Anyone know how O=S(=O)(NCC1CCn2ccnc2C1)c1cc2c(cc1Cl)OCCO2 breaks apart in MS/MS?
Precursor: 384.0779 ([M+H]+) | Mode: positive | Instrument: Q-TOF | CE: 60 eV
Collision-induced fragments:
121.0765: 999
140.9744: 167
169.0058: 138
150.1027: 116
133.0766: 59
119.0609: 56
83.0610: 54
106.0530: 38
107.0608: 38
135.0922: 38
112.9794: 36
185.0002: 35
81.0451: 23
123.0908: 22
82.0531: 21
216.9724: 20
